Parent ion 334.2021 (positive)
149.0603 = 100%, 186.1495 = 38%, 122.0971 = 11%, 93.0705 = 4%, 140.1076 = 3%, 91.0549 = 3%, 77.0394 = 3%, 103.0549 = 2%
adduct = [M+H]+
candidate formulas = C20H23N5 (-1.6 ppm), C19H27NO4 (+2.4 ppm), C17H29F2NOS (+3.1 ppm), C17H32FNS2 (-3.6 ppm), C17H24FN5O (-5.0 ppm); 21 CHNOPSFCl formulas within 10 ppm
formula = C19H27NO4
rdbe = 7
smiles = CCOC1CC(O)C12CCN(C(=O)c1ccc(CC)cc1O)CC2
instrument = Bruker timsTOF Pro 2
collision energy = 40 eV
ccs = 185.1
